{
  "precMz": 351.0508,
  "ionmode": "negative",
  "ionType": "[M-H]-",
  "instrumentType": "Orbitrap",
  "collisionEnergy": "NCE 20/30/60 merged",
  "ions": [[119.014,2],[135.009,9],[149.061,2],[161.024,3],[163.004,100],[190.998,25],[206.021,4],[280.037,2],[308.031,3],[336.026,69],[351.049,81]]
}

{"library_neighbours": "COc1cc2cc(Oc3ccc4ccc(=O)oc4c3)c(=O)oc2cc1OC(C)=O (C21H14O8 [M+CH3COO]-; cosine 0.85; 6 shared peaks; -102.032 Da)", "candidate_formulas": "C19H12O7 (-0.6 ppm), C15H17ClN4S2 (-0.7 ppm), C13H13FN6OS2 (+1.3 ppm), C13H21O5PS2 (+3.6 ppm); 72 CHNOPSFCl formulas within 5 ppm", "formula": "C19H12O7", "fragments": "336.026 C18H8O7-; 190.998 C9H3O5-; 163.004 C8H3O4-", "np_class": "Shikimates and Phenylpropanoids; Coumarins", "smiles": "COc1cc2cc(Oc3ccc4ccc(=O)oc4c3)c(=O)oc2cc1O", "name": "Daphnoretin"}
